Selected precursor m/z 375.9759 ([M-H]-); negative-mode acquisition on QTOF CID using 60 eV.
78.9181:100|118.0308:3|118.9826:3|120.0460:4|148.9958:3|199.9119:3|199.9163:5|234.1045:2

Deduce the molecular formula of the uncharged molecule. C15H12BrN3O2S. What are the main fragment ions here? 199.9163 C6H3BrNS-, 120.0460 C7H6NO-, 78.9181 Br-. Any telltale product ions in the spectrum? 78.9181 = bromide. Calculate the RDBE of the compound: 11. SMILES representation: NC(=O)c1ccc(CNC(=O)c2cc3cc(Br)sc3[nH]2)cc1.
